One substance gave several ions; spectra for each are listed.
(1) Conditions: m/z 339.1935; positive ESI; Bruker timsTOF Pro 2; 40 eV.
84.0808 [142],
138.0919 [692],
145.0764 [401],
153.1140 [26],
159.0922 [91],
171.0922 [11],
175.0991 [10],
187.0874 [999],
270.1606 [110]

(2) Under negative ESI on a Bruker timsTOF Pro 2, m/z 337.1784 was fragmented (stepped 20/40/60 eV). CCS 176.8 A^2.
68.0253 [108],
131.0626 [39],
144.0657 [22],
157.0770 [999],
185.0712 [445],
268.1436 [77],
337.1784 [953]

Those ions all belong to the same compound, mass 338.1862 from 339.1935 as [M+H]+; 338.1857 from 337.1784 as [M-H]-.
FORMULA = C18H22N6O
FRAGMENTS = from the [M+H]+ precursor, 270.1606 C16H20N3O+, 187.0874 C11H11N2O+, 145.0764 C9H9N2+, 138.0919 C8H12NO+, 84.0808 C5H10N+
SMILES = C(Cc1nc2c(C)cccc2[nH]1)C(=O)N1CCCC1Cn1cncn1
NAME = 3-(4-methyl-1H-1,3-benzodiazol-2-yl)-1-{2-[(1H-1,2,4-triazol-1-yl)methyl]pyrrolidin-1-yl}propan-1-one
